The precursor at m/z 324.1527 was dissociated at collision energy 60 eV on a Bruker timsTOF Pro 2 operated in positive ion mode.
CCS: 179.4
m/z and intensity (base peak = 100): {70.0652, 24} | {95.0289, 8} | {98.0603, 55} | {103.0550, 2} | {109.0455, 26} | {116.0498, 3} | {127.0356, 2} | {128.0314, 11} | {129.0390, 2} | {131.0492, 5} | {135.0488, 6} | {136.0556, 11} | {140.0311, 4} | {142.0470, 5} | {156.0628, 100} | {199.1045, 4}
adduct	[M+H]+
neutral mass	323.1445
precursor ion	C16H20F2N3O2+
fragments	156.0628 C8H8F2N+, 98.0603 C5H8NO+, 70.0652 C4H8N+
formula	C16H19F2N3O2
rdbe	8
groups	amide, lactam, aniline nitrogen, benzene ring, piperazine, aryl fluoride
smiles	O=C1CCCC(C(=O)N2CCN(c3c(F)cccc3F)CC2)N1
